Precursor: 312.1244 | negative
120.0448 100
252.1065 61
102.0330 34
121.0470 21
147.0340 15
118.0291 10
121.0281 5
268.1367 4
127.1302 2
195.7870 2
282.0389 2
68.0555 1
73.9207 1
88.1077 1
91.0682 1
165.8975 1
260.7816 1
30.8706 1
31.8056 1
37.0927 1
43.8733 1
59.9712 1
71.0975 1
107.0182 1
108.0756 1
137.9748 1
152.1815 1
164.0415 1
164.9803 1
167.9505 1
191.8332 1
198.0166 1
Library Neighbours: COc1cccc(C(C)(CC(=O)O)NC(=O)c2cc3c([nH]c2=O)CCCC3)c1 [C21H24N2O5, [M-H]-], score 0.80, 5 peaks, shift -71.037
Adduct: [M-H]-
Neutral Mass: 313.1314
Formula: C18H19NO4
Fragments: 268.1367 C17H18NO2-; 252.1065 C16H14NO2-; 147.0340 C8H5NO2-; 120.0448 C7H6NO-; 118.0291 C7H4NO-
Neutral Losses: CO2 (carbon dioxide) to 268.1367
Smiles: COc1ccc(C(NC(=O)c2cc(C)ccc2C)C(=O)O)cc1
Instrument: Bruker timsTOF Pro 2
Collision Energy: 40 eV
Ccs: 267.1
